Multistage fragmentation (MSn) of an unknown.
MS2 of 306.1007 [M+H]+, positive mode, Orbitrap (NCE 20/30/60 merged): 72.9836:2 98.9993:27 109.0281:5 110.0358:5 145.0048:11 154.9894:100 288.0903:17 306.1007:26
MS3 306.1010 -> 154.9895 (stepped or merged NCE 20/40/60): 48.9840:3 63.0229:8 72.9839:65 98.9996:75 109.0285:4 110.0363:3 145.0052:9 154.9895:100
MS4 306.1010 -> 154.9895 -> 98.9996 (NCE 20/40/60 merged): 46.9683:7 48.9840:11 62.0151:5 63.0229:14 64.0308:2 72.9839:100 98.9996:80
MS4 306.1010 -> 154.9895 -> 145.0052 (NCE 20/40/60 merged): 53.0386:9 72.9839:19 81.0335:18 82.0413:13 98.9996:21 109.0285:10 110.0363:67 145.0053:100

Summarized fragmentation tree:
C15H17ClN3O2+ -(C8H13N3)-> C7H4ClO2+ -(C2O2)-> C5H4Cl+
formula	C15H16ClN3O2
name	2-chloro-N-(5-cyclopentyl-1H-pyrazol-3-yl)-5-hydroxybenzamide
smiles	O=C(Nc1cc(C2CCCC2)[nH]n1)c1cc(O)ccc1Cl
